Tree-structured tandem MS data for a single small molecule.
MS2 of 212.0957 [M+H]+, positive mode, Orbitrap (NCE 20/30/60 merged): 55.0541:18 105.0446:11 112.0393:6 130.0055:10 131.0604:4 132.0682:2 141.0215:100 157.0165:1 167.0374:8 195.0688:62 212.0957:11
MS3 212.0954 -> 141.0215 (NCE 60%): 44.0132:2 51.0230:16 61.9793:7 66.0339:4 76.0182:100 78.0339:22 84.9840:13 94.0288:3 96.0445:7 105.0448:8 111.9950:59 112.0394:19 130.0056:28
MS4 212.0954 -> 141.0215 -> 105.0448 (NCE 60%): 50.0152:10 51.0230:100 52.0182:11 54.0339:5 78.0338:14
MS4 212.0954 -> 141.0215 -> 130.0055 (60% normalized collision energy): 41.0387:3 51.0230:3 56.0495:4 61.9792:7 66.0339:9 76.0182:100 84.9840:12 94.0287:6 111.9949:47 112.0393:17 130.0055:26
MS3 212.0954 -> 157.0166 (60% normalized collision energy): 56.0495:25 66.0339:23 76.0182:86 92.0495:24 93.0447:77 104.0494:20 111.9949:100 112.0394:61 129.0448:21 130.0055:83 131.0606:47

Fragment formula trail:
C10H15ClN3+ -(C4H9N)-> C6H6ClN2+ -(ClH)-> C6H5N2+
Question: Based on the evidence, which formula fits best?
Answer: C10H14ClN3
Question: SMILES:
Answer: NC1CCN(c2cccc(Cl)n2)CC1
